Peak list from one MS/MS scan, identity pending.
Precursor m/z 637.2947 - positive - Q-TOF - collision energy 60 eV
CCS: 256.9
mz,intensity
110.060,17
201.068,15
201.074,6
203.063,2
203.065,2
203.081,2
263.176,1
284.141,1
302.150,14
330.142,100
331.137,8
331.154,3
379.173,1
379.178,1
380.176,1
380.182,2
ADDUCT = [2M+Na]+
FORMULA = C15H21N3O4
SMILES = C(C(=O)N(C)c1ccc(OC)nc1)N1CCCCC(O)C1=O
NAME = 2-(3-hydroxy-2-oxoazepan-1-yl)-N-(6-methoxypyridin-3-yl)-N-methylacetamide
